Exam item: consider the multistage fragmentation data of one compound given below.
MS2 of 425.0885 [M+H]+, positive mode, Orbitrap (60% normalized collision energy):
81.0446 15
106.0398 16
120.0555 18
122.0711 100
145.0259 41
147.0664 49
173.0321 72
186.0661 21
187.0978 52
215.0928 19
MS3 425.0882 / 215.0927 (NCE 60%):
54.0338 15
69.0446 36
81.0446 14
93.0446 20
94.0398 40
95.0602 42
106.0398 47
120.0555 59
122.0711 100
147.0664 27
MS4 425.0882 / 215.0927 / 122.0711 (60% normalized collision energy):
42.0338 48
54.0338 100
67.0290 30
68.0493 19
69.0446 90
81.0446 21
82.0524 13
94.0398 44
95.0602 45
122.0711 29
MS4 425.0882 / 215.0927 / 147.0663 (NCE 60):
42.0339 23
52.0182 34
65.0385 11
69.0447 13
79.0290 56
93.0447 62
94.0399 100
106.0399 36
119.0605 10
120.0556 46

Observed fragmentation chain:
C18H16F3N4O3S+, minus C7H5F3O2S gives C11H11N4O+, minus C5H3NO gives C6H8N3+
C18H16F3N4O3S+, minus C7H5F3O2S gives C11H11N4O+, minus C4H4O gives C7H7N4+
What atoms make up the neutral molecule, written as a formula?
C18H15F3N4O3S
Structure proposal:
O=S(=O)(NCCn1ccn2nc(-c3ccco3)cc12)c1ccc(C(F)(F)F)cc1
